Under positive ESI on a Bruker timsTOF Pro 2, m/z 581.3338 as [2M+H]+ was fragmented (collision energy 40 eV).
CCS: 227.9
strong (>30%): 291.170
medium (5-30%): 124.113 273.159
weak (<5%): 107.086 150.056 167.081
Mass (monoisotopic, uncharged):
290.1630
Chemical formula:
C16H22N2O3
Can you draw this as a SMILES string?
O=C(CCc1ccc(=O)[nH]c1)N1CCC(O)C12CCCC2
Any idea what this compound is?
5-(3-{4-hydroxy-1-azaspiro[4.4]nonan-1-yl}-3-oxopropyl)-1,2-dihydropyridin-2-one
